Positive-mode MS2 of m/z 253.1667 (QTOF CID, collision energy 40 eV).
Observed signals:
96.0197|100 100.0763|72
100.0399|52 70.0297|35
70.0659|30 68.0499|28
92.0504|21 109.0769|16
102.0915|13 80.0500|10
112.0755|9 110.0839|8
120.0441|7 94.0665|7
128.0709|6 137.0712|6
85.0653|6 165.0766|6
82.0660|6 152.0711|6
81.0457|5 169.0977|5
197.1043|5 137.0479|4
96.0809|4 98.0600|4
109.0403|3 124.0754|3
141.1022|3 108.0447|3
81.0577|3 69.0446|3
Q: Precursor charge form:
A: [M+H]+
Q: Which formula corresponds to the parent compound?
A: C12H20N4O2
Q: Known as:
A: 1-tert-butyl-4-(3-methoxypyrrolidine-1-carbonyl)-1H-1,2,3-triazole
Q: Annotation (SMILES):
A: COC1CCN(C(=O)c2cn(C(C)(C)C)nn2)C1
